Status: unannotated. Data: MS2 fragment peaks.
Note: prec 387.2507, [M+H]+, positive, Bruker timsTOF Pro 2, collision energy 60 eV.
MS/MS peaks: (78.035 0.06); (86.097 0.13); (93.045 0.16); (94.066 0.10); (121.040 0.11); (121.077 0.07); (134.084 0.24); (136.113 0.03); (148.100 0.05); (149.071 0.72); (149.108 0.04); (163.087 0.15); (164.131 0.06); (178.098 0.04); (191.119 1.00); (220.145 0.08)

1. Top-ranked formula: C20H30N6O2
2. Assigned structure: CCCN(CC)c1ccc(C(=O)N2CCCC(c3nc(N(C)C)no3)C2)cn1
